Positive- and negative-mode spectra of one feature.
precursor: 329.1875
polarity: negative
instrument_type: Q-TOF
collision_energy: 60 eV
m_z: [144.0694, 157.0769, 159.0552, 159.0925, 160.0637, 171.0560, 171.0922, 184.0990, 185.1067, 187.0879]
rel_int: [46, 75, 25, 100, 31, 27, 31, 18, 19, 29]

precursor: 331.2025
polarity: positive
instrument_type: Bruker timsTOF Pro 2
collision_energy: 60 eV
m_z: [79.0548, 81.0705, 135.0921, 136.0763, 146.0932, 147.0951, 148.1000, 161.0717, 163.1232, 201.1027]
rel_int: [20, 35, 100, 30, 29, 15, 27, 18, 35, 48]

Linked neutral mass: 330.1948 from 329.1875 as [M-H]-; 330.1952 from 331.2025 as [M+H]+
1. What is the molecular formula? C19H26N2O3
2. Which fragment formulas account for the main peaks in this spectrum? from the [M+H]+ precursor, 201.1027 C12H13N2O+, 163.1232 C10H15N2+, 136.0763 C8H10NO+, 135.0921 C8H11N2+, 81.0705 C6H9+
3. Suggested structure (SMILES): CC(=O)Nc1ccc(C)c2c1CCCN2C(=O)C1CC(C)CCO1
4. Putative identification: N-{8-methyl-1-[(2S,4S)-4-methyloxane-2-carbonyl]-1,2,3,4-tetrahydroquinolin-5-yl}acetamide
